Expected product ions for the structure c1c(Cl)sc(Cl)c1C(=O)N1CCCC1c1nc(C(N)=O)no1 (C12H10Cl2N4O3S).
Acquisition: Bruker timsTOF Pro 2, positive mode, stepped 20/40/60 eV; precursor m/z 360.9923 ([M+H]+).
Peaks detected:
106.9462 146
112.0758 21
119.0854 20
134.0823 20
150.9178 141
178.9127 999
247.9692 162
CCS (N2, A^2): 182.2
